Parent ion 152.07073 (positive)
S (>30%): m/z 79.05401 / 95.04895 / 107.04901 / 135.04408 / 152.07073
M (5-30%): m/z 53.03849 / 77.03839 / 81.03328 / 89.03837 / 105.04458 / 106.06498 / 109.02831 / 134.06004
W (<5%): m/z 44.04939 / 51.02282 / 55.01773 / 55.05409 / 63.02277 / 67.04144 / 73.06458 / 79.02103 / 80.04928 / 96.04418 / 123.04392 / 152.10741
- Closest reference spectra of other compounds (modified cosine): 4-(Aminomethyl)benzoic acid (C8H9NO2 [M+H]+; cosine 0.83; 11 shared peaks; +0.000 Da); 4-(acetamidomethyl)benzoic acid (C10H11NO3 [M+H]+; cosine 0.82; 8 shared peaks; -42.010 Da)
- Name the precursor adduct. [M+H-H2O]+
- Best-fit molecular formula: C8H11NO3
- Label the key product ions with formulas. 135.04408 C8H7O2+, 134.06004 C8H8NO+, 107.04901 C7H7O+, 95.04895 C6H7O+, 79.05401 C6H7+
- IHD? 4
- Compound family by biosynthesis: Alkaloids > Tyrosine alkaloids > Phenylethylamines
- 2D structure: NCC(O)c1ccc(O)c(O)c1
- Proper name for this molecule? norepinephrine
- Biological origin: Vicia faba, Portulaca oleracea and others
- MS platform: Orbitrap ID-X
- CE: merged NCE 20/30/60
